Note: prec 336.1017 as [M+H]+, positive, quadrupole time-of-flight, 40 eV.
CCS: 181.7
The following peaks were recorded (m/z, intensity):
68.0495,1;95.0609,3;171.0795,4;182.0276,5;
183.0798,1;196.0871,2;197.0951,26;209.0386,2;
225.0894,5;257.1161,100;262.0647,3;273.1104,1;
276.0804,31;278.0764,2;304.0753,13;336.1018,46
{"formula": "C15H17N3O4S", "groups": "ester, sulfone, methoxy, benzene ring", "smiles": "CS(=O)(=O)c1ccc(-c2nnc3n2CC(C(=O)OC)CC3)cc1"}
